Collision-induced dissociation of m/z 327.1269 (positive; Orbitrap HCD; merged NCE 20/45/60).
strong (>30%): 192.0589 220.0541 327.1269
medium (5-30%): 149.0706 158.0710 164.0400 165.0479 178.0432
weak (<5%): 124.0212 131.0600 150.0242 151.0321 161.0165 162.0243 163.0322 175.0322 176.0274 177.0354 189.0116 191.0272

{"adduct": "[M+H]+", "formula": "C17H18N4OS", "smiles": "N(Cc1ccccc1)C(=O)c1sc2nccc(N(C)C)c2c1N"}
